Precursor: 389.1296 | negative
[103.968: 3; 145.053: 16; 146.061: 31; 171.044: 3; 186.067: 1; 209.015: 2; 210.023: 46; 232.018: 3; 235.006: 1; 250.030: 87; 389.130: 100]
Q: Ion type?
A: [M-H]-
Q: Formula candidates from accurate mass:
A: C18H22N4O4S (+1.8 ppm), C16H32Cl2O4S (-7.6 ppm), C23H22N2O2S (-8.5 ppm); 139 CHNOPSFCl formulas within 10 ppm
Q: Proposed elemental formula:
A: C18H22N4O4S
Q: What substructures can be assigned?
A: lactam; sulfonamide; benzene ring
Q: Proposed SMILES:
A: C1CCCCC1Cc1nnc(NS(=O)(=O)c2ccc3c(c2)CC(=O)N3C)o1
Q: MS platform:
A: Bruker timsTOF Pro 2
Q: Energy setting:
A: stepped 20/40/60 eV
Q: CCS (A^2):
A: 209.2
